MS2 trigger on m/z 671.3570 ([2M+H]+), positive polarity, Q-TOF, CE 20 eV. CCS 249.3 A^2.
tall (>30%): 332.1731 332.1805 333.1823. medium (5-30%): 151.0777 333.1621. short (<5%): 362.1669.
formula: C18H26ClN3O
